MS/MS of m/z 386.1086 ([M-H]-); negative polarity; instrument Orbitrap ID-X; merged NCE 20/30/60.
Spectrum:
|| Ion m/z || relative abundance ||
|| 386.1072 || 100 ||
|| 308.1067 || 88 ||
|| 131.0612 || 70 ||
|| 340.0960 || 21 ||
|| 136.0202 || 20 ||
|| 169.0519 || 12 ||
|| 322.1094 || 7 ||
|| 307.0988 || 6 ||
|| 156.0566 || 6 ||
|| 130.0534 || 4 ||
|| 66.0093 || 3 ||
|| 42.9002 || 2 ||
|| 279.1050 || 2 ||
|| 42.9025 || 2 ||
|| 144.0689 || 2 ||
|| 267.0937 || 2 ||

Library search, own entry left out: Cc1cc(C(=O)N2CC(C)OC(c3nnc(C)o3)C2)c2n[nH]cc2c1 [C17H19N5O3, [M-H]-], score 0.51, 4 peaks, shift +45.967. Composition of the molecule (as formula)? C18H18FN5O2S. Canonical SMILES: c1(OC)cc(F)ccc1-c1ncnc(Nc2cccc(CS(C)(=N)=O)c2)n1. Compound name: Atuveciclib.
